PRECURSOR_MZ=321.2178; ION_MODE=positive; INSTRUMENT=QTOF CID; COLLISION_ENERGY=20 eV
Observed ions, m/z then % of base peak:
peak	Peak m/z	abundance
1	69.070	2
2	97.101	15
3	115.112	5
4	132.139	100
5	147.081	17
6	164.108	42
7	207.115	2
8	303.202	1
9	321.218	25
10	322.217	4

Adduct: [M+H]+
Formula: C18H28N2O3
Smiles: CC(NC(=O)NC(CCO)C(C)(C)C)C1COc2ccccc21
